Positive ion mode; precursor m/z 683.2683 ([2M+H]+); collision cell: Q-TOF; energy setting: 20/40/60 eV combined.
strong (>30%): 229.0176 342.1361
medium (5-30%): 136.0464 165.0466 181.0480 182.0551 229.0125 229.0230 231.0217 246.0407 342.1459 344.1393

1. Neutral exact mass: 341.1297
2. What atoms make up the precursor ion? C32H47N2O10S2+
3. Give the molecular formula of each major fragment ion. 342.1361 C16H24NO5S+, 229.0176 C9H9O5S+
4. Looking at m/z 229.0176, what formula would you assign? C9H9O5S+
5. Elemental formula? C16H23NO5S
6. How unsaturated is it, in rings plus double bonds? 6
7. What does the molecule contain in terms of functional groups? carboxylic acid; methoxy; sulfonamide; benzene ring
8. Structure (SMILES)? COc1ccc(CC(=O)O)cc1S(=O)(=O)NCC1CCCC1C
